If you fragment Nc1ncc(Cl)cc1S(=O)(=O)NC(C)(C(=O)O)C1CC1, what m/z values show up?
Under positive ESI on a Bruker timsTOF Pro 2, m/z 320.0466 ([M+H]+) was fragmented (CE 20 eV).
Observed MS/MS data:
M/Z: 95.0499,113.0603,127.0064,190.9681,207.9947,219.9950,285.0109,320.0474
Int.: 0.067,0.123,0.064,0.162,1.000,0.028,0.022,0.392
